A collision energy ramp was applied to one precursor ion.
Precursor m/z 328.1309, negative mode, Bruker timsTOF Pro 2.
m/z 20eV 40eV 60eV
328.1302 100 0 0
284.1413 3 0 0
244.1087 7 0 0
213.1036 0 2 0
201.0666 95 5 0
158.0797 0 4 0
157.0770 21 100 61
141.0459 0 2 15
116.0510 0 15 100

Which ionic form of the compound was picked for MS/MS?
[M-H]-
Formula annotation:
C17H19N3O4
Library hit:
2-[4-(3-methyl-1-phenyl-1H-pyrazole-4-carbonyl)morpholin-2-yl]acetic acid
Resolved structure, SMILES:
Cc1nn(-c2ccccc2)cc1C(=O)N1CCOC(CC(=O)O)C1
